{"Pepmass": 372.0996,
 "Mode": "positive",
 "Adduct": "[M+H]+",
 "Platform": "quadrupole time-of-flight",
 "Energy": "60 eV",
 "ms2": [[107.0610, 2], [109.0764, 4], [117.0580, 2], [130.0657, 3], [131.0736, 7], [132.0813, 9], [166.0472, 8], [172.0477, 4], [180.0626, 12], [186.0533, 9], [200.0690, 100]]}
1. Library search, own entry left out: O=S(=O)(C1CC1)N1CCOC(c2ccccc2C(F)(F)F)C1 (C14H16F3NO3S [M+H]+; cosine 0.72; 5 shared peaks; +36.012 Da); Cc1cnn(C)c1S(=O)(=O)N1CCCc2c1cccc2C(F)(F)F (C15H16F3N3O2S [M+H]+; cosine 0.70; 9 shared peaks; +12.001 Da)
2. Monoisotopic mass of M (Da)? 371.0915
3. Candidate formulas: C19H18NO5P (+0.2 ppm), C16H16F3N3O2S (+2.1 ppm), C10H16ClF6N5O (-6.6 ppm); 131 CHNOPSFCl formulas within 10 ppm
4. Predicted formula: C16H16F3N3O2S
5. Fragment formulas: 200.0690 C10H9F3N+; 186.0533 C9H7F3N+; 132.0813 C9H10N+
6. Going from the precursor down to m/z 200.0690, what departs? C6H8N2O2S
7. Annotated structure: O=S(=O)(c1cnc2n1CCC2)N1CCCc2c1cccc2C(F)(F)F
